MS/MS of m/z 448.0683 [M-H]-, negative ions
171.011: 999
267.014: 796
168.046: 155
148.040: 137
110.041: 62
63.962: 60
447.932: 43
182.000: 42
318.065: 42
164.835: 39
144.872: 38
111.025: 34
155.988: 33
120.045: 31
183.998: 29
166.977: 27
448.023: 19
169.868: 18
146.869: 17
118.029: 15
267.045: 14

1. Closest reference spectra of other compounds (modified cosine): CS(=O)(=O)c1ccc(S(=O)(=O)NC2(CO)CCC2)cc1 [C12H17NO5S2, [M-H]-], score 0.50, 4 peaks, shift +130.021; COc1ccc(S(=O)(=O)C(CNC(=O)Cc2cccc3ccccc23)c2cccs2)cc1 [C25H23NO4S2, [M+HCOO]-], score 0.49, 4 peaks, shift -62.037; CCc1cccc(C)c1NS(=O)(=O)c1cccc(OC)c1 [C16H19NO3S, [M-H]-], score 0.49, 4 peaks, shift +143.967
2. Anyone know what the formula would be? C21H20FNO5S2
3. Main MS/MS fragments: 171.011 C7H7O3S-; 148.040 C8H6NO2-; 120.045 C7H6NO-; 63.962 O2S-
4. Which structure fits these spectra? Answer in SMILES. c1cc(S(=O)(=O)C(CNC(=O)COc2ccccc2F)c2cccs2)ccc1OC
5. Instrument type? Orbitrap ID-X
6. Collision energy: merged NCE 20/30/60
